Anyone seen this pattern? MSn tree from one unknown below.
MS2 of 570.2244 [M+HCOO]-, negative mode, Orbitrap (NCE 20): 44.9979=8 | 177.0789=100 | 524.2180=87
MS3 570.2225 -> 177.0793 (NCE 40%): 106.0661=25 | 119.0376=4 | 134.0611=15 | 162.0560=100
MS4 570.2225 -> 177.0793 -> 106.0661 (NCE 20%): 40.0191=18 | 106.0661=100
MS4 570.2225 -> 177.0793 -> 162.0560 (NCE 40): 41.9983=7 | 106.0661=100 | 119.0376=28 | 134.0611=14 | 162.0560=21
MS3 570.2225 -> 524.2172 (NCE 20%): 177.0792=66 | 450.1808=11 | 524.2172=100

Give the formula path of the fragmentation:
C32H32N3O7- -(C22H21N2O5)-> C10H11NO2- -(C3H3O2)-> C7H8N-
C32H32N3O7- -(C22H21N2O5)-> C10H11NO2- -(CH3)-> C9H8NO2-
C32H32N3O7- -(CH2O2)-> C31H30N3O5-
Which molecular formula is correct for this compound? C31H31N3O5. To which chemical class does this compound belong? Diazanaphthalenes / Benzodiazines. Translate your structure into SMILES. COc1ccc(C2Nc3ccccc3C(=O)N2Cc2ccco2)cc1COc1c(C)cc(NC(C)=O)cc1C.
